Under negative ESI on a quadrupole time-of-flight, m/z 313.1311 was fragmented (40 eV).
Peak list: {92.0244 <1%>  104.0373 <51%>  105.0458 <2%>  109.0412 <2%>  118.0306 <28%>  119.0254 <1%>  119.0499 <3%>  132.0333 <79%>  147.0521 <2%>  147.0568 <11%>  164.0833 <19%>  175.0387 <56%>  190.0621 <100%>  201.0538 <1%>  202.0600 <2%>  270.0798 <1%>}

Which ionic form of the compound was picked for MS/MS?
[M-H]-
Precursor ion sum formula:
C16H17N4O3-
Formula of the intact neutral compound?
C16H18N4O3
In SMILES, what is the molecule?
COc1cccc(-c2noc(NC3CC(=O)N(C4CC4)C3)n2)c1
